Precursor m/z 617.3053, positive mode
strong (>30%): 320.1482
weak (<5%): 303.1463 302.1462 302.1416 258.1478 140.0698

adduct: [2M+Na]+
formula: C15H23NO5
smiles: O=C(OCC1CC1)N1CCCC(O)(C2(C(=O)O)CCC2)C1
name: 1-{1-[(cyclopropylmethoxy)carbonyl]-3-hydroxypiperidin-3-yl}cyclobutane-1-carboxylic acid
instrument: Bruker timsTOF Pro 2
collision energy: 40 eV
ccs: 239.4
